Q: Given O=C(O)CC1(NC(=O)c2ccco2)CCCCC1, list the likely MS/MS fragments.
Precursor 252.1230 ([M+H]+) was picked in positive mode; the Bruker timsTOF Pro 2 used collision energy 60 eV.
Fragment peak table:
67.054 3 C5H7+
77.038 11 C6H5+
79.055 14 C6H7+
81.070 17 C6H9+
95.013 100 C5H3O2+
95.087 4 C7H11+
Ion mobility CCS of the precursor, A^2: 152.6
